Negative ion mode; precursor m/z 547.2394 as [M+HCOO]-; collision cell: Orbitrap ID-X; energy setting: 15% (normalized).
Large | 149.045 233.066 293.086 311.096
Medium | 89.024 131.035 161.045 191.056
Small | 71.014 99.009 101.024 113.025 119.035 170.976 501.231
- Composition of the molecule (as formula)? C24H38O11
- What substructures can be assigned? ketone; alcohol; glycoside
- Structure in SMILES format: CC1=CC(=O)CC(C)(C)C1C=CC(C)OC1OC(CO)C(O)C(O)C1OC1OCC(O)(CO)C1O
- What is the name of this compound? Salvionoside B
- Source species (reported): Trifolium alexandrinum
